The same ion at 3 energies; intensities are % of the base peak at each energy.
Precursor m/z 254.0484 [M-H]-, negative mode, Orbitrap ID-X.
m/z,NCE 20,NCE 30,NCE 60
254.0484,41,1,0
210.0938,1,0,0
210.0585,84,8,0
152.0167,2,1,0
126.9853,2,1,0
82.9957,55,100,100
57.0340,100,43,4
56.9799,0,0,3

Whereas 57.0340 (C3H5O-) is the most intense fragment under gentle conditions, 82.9957 (C4H3S-) prevails under harsh ones.
- What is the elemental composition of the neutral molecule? C11H13NO4S
- Enter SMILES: O=C(O)CC1COCCN1C(=O)c1cccs1
